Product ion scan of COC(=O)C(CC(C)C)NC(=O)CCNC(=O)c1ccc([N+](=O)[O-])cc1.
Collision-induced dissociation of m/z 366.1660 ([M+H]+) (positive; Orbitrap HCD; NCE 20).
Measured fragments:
86.096 : 100% [C5H12N+]
146.117 : 65% [C7H16NO2+]
150.018 : 3% [C7H4NO3+]
179.045 : 5% [C8H7N2O3+]
221.056 : 40% [C10H9N2O4+]
306.145 : 5% [C15H20N3O4+]
334.140 : 3% [C16H20N3O5+]
